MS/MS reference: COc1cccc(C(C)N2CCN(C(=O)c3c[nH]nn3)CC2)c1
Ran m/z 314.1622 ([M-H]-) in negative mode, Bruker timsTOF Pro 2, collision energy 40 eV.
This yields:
{178.073, 100.0} [C7H8N5O-]
{314.162, 39.6} [C16H20N5O2-]
{107.050, 18.3} [C7H7O-]
{95.012, 14.9}
{119.049, 9.7} [C8H7O-]
{137.047, 9.2} [C5H5N4O-]
{121.065, 9.1} [C8H9O-]
{94.040, 9.0}
{120.056, 8.2}
{176.108, 7.9} [C11H14NO-]
{151.062, 6.6} [C6H7N4O-]
{160.077, 6.5} [C10H10NO-]
{287.151, 4.9} [C15H19N4O2-]
{174.092, 4.4} [C11H12NO-]
{165.077, 3.7} [C7H9N4O-]
{81.033, 3.7} [C5H5O-]
CCS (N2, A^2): 197.6
